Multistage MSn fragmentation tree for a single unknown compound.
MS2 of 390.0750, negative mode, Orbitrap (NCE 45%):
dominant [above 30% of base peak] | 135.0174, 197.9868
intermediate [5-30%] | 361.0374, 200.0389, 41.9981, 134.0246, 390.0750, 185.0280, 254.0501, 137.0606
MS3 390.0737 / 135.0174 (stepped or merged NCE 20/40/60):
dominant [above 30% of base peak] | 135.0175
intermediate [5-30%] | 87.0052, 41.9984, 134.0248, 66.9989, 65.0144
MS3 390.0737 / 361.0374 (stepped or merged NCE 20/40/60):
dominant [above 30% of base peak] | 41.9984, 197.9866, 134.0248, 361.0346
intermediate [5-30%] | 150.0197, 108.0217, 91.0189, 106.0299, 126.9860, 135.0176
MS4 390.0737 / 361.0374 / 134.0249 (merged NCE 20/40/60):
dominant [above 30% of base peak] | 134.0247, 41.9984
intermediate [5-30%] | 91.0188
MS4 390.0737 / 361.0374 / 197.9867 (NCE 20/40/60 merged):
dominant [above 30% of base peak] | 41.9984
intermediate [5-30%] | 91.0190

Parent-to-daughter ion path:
C15H15F3N3O4S-, minus C11H13NO4S gives C4H2F3N2-
C15H15F3N3O4S-, minus C2H5 gives C13H10F3N3O4S-, minus C6H6F3N2 gives C7H4NO4S-
adduct: [M-H]-
formula: C15H16F3N3O4S
smiles: CCOc1cccc(S(=O)(=O)NC(=O)C(C)n2ccc(C(F)(F)F)n2)c1
